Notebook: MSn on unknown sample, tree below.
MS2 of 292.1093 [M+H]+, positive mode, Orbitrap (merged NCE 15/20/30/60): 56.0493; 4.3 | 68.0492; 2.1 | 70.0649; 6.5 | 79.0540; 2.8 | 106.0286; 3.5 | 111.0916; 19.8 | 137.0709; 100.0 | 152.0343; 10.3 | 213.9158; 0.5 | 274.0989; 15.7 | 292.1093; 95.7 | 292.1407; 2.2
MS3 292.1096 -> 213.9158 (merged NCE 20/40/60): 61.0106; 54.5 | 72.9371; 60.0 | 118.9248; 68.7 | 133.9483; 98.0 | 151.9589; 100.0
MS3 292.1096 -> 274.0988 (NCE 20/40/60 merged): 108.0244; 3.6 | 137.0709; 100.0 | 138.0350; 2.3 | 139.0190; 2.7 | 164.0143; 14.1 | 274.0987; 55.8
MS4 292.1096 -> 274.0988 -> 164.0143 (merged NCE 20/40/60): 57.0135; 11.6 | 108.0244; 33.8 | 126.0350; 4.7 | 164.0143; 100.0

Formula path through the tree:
C14H15FN3O3+ -(H2O)-> C14H13FN3O2+ -(C6H10N2)-> C8H3FNO2+
Formula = C14H14FN3O3
Smiles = c1(NC(=O)c2c(C)nn(C)c2C)ccc(F)c(C(=O)O)c1
